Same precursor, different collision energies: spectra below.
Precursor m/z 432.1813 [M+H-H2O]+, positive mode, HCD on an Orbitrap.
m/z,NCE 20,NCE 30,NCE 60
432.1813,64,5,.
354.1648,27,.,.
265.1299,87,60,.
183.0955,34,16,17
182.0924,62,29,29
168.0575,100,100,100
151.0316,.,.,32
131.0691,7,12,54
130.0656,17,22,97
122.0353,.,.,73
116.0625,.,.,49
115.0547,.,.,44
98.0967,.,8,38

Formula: C21H28ClN5O4
Smiles: CC1CN(C(=O)Cn2cc(NC(=O)NCC(C)(O)c3cccc(Cl)c3)cn2)CC(C)O1
